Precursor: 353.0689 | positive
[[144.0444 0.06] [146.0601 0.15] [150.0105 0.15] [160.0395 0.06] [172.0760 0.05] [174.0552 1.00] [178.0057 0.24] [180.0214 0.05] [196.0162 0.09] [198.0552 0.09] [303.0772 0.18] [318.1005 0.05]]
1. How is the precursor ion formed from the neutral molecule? [M+H]+
2. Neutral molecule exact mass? 352.0615
3. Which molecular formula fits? C19H13ClN2O3
4. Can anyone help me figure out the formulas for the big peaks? 303.0772 C18H11N2O3+, 198.0552 C12H8NO2+, 178.0057 C9H5ClNO+, 174.0552 C10H8NO2+, 160.0395 C9H6NO2+, 150.0105 C8H5ClN+, 146.0601 C9H8NO+, 144.0444 C9H6NO+
5. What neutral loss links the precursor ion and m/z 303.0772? CH3Cl
6. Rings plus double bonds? 14
7. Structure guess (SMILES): Cn1c2c(c3cc(O)ccc31)C(=O)C(Nc1ccc(Cl)cc1)=CC2=O
8. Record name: Antifungal agent 1
9. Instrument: Orbitrap ID-X
10. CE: NCE 60
